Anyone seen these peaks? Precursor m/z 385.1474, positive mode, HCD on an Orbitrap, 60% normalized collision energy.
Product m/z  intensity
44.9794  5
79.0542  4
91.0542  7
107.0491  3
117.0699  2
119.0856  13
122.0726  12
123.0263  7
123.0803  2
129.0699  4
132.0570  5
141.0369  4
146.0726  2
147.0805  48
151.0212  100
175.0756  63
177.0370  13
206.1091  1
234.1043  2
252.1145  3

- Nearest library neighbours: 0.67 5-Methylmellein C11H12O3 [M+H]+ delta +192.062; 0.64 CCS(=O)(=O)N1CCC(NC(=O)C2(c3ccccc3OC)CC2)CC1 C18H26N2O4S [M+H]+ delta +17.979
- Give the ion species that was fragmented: [M+H]+
- Suggest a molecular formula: C22H24O4S
- What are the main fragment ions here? 177.0370 C10H9OS+; 175.0756 C11H11O2+; 151.0212 C8H7OS+; 147.0805 C10H11O+; 123.0263 C7H7S+; 122.0726 C8H10O+; 119.0856 C9H11+; 91.0542 C7H7+
- Class-specific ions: 91.0542 = benzyl/tropylium
- Inferred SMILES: CSc1ccc(C(=O)C=Cc2cc(C)c(OC(C)(C)C(=O)O)c(C)c2)cc1
- Record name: Elafibranor
